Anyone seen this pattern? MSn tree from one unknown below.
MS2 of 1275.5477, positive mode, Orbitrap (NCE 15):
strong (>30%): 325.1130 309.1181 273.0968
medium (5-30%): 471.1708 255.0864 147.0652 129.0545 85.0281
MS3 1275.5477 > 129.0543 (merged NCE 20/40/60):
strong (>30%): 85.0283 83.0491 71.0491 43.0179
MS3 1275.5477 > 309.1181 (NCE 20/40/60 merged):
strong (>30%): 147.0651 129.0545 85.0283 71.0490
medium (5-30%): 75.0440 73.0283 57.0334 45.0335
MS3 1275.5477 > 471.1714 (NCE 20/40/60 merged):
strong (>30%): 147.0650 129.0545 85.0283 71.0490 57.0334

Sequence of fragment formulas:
C56H91O32+ -(C50H82O29)-> C6H9O3+
C56H91O32+ -(C38H60O18)-> C18H31O14+
- Adduct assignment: [M+H]+
- Anyone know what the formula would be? C56H90O32
- Structure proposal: OC1C(CO)OC(OC23CCC4C(CCC5C(C)(C(=O)OC6OC(CO)C(O)C(OC7OC(CO)C(O)C(O)C7O)C6OC6OC(C)C(O)C(O)C6O)CCCC45C)(CC2=C)C3)C(OC2OC(CO)C(O)C(O)C2O)C1OC1OC(CO)C(O)C(O)C1O
- Name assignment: Rebaudioside n
